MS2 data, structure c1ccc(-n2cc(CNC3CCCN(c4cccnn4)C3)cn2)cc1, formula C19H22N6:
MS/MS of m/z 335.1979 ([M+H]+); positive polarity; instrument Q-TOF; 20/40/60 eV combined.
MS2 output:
- intense: 157.0766 [C10H9N2+]
- moderate: 77.0392 [C6H5+]; 128.0499 [C9H6N+]; 130.0656; 335.1984 [C19H23N6+]
- faint: 104.0503; 117.0577; 142.0529 [C9H6N2+]
